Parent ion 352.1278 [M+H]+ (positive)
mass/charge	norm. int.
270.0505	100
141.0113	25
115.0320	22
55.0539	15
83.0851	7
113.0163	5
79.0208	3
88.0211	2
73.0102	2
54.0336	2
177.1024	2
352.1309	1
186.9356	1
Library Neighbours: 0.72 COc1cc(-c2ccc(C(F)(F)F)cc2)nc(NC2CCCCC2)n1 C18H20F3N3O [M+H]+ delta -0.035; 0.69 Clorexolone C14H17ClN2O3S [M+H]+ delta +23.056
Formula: C17H19F2N3OS
Fragments: 270.0505 C11H10F2N3OS+; 141.0113 C5H5N2OS+; 115.0320 C4H7N2S+; 83.0851 C6H11+; 55.0539 C4H7+
Smiles: Cc1nc(NC2CCCCC2)sc1C(=O)Nc1ccc(F)cc1F
Instrument: Orbitrap ID-X
Collision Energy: NCE 45
